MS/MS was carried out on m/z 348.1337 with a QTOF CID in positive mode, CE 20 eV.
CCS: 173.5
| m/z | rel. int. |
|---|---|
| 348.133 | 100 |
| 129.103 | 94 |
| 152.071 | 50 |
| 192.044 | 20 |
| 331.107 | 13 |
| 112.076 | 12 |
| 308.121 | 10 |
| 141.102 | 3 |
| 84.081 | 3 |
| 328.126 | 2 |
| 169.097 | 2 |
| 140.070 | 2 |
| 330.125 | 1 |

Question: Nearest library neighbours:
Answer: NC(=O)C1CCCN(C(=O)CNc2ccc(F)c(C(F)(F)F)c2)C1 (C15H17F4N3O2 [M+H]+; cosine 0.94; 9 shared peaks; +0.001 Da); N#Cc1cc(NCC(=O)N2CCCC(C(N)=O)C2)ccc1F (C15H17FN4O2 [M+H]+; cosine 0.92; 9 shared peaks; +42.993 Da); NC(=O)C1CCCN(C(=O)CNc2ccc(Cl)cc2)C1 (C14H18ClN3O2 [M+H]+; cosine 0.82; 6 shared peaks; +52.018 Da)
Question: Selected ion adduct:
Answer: [M+H]+
Question: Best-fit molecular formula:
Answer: C15H17F4N3O2
Question: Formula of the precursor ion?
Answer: C15H18F4N3O2+
Question: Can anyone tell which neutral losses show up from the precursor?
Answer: H3N (ammonia) to 331.107
Question: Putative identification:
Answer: 1-(2-{[2-fluoro-5-(trifluoromethyl)phenyl]amino}acetyl)piperidine-3-carboxamide
Question: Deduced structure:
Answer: NC(=O)C1CCCN(C(=O)CNc2cc(C(F)(F)F)ccc2F)C1
